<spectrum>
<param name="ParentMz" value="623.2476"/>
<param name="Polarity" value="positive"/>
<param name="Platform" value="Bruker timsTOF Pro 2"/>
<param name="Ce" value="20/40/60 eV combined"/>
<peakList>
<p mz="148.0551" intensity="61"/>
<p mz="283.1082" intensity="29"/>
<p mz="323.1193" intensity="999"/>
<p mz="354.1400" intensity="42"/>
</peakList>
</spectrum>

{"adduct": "[2M+Na]+", "formula": "C14H18F2N2O3", "smiles": "O=C(NC1COc2ccccc2C1)N(CCO)CC(F)F"}
